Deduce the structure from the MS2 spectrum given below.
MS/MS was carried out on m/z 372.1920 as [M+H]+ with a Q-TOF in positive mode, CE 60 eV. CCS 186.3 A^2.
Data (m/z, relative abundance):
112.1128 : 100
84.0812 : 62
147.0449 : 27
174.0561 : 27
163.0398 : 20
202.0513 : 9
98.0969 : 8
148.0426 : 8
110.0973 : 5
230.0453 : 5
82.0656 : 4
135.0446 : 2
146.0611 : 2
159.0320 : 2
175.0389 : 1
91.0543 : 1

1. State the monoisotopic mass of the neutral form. 371.1845
2. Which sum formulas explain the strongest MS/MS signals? 230.0453 C12H8NO4+, 202.0513 C11H8NO3+, 174.0561 C10H8NO2+, 112.1128 C7H14N+, 110.0973 C7H12N+, 98.0969 C6H12N+, 84.0812 C5H10N+, 82.0656 C5H8N+
3. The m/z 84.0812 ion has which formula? C5H10N+
4. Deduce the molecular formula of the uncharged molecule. C20H25N3O4
5. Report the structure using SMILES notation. CCN1CCCC1CN(C)C(=O)c1ncoc1-c1ccc2c(c1)OCCO2
